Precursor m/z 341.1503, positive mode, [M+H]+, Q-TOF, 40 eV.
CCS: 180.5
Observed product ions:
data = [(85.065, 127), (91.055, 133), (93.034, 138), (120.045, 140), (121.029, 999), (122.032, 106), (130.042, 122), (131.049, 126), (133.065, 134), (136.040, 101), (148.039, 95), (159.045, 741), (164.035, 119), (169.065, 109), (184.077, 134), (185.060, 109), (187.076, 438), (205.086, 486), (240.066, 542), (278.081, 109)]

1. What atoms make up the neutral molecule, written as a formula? C19H20N2O4
2. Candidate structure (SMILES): c1(OCC2CCCO2)cccc(C(=O)Nc2cccc(C(N)=O)c2)c1
